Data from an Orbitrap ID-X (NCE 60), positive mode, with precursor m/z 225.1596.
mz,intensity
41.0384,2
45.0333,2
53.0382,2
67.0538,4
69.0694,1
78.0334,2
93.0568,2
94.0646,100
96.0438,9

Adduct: [M+H]+
Formula: C12H20N2O2
Precursor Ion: C12H21N2O2+
Fragments: 96.0438 C5H6NO+, 94.0646 C6H8N+, 67.0538 C5H7+
Smiles: CC(C)C(CO)NC(=O)C(C)n1cccc1
